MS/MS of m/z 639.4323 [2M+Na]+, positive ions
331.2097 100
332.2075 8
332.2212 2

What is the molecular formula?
C16H28N4O2
Assign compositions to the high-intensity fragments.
331.2097 C16H28N4NaO2+
Which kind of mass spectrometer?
Bruker timsTOF Pro 2
Which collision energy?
stepped 20/40/60 eV
Collision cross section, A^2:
253.7
